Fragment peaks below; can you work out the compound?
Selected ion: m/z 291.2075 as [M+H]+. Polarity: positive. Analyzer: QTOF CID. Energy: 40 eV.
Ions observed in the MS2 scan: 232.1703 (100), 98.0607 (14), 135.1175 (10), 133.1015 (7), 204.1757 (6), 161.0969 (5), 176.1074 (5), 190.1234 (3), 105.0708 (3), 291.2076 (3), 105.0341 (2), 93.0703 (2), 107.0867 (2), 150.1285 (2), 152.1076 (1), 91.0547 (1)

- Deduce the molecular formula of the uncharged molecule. C17H26N2O2
- Propose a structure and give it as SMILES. C12CC3CC(NC(C)=O)(C1)CC(C(=O)N1CCCC1)(C2)C3
